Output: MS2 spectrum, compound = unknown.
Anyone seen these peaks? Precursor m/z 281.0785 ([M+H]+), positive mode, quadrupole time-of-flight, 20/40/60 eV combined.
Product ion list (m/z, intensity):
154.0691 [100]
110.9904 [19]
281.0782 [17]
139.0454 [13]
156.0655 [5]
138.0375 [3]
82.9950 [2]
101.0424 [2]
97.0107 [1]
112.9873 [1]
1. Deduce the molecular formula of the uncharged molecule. C13H16N2OS2
2. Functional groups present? amide, thiophene, thiazole
3. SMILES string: CCc1nc(CCNC(=O)c2cccs2)sc1C
